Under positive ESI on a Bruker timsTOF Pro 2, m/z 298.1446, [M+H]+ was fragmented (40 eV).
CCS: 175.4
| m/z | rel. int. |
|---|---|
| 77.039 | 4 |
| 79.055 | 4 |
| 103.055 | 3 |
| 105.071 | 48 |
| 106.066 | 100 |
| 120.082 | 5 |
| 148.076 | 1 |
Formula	C18H19NO3
Smiles	Cc1cccc(CC(=O)Nc2ccc(CCC(=O)O)cc2)c1
